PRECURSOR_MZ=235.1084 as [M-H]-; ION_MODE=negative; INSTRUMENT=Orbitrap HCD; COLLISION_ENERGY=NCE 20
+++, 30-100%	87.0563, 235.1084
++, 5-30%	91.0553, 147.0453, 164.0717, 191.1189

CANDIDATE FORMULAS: C10H18F2N2S (-0.8 ppm), C12H16N2O3 (-1.8 ppm), C7H17ClN6O (+1.9 ppm), C6H17N6O2P (+2.6 ppm)
FORMULA: C12H16N2O3
PRECURSOR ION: C12H15N2O3-
SMILES: CC(N)C(=O)NC(Cc1ccccc1)C(=O)O
NAME: Ala-phe
